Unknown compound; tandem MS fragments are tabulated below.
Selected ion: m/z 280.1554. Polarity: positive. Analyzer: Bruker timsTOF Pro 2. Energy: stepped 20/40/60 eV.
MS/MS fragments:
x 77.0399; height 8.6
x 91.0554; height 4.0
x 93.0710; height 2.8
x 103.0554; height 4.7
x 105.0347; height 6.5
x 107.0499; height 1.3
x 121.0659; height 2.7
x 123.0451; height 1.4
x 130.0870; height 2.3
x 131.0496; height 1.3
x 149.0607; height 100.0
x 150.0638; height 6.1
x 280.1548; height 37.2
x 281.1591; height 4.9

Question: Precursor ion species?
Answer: [M+H]+
Question: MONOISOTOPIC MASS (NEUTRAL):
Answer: 279.1471
Question: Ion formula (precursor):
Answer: C15H22NO4+
Question: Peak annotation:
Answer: 149.0607 C9H9O2+, 105.0347 C7H5O+, 77.0399 C6H5+
Question: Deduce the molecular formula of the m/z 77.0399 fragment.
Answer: C6H5+
Question: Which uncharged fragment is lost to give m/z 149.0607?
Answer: C6H13NO2
Question: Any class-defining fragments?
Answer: 91.0554 = benzyl/tropylium; 77.0399 = phenyl
Question: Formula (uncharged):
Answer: C15H21NO4
Question: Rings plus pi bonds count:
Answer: 6
Question: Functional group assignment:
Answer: alcohol, methoxy, tertiary amine, benzene ring, pyrrolidine
Question: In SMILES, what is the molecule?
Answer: COC1CC(CO)N(Cc2cccc3c2OCCO3)C1
Question: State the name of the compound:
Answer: [(2S,4R)-1-[(2,3-dihydro-1,4-benzodioxin-5-yl)methyl]-4-methoxypyrrolidin-2-yl]methanol
